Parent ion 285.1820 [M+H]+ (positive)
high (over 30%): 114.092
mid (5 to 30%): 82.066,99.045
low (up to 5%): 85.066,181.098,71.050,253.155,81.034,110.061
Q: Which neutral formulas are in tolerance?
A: C11H25FN2O5 (-0.1 ppm), C14H24N2O4 (+3.9 ppm), C12H26F2N2OS (+4.7 ppm), C9H25ClN6O2 (+6.9 ppm), C8H25N6O3P (+7.6 ppm); 12 CHNOPSFCl formulas within 10 ppm
Q: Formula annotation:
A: C14H24N2O4
Q: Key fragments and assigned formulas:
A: 114.092 C6H12NO+, 99.045 C5H7O2+, 82.066 C5H8N+
Q: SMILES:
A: CCOC1CC(C(=O)N2CCCC2(COC)C(N)=O)C1
Q: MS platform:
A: Bruker timsTOF Pro 2
Q: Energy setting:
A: 40 eV
